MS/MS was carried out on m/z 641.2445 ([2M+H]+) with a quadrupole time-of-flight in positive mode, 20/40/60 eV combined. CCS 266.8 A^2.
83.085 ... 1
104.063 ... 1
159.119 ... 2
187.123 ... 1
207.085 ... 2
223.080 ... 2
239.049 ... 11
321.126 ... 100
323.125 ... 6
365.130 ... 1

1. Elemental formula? C16H20N2O3S
2. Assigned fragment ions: 321.126 C16H21N2O3S+
3. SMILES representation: Cc1nonc1CS(=O)(=O)c1ccc(C2CCCCC2)cc1
4. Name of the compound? 3-[(4-cyclohexylbenzenesulfonyl)methyl]-4-methyl-1,2,5-oxadiazole
